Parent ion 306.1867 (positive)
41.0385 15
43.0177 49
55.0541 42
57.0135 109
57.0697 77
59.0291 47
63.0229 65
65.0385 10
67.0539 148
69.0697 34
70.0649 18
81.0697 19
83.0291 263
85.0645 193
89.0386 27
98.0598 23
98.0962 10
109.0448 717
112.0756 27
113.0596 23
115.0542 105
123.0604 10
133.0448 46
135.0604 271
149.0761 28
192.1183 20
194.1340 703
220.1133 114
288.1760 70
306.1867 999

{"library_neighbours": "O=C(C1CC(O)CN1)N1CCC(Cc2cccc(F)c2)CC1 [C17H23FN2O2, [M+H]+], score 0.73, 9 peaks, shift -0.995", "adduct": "[M+H]+", "formula": "C18H24FNO2", "fragments": "194.1340 C12H17FN+, 135.0604 C9H8F+, 109.0448 C7H6F+", "smiles": "O=C(C1CCOCC1)N1CCCCC(c2ccc(F)cc2)C1", "instrument": "Orbitrap ID-X, MSn scans merged into one pseudo-MS2", "collision_energy": "NCE 20/40/45/60 merged"}
